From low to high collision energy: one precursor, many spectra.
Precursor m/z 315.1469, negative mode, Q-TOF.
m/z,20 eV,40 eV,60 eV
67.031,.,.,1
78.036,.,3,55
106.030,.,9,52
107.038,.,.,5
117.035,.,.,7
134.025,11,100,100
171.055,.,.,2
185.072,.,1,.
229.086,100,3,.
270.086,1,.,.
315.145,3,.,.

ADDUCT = [M-H]-
FORMULA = C16H20N4O3
SMILES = CN(C)C(=O)COc1ccc(NC(=O)CCn2cccn2)cc1
